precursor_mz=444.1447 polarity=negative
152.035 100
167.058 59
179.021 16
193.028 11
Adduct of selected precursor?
[M-H]-
Identify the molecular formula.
C21H24ClN5O4
Total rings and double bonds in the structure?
12
Detected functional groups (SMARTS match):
amide, methoxy, benzene ring, pyridine, piperidine, aryl chloride
Can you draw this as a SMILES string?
COc1cc(NC(=O)C2CCCN(c3nnc4ccc(Cl)cn34)C2)cc(OC)c1OC
Best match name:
1-{6-CHLORO-[1,2,4]TRIAZOLO[4,3-A]PYRIDIN-3-YL}-N-(3,4,5-TRIMETHOXYPHENYL)PIPERIDINE-3-CARBOXAMIDE
Which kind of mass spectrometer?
Orbitrap ID-X
Which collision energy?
NCE 60%
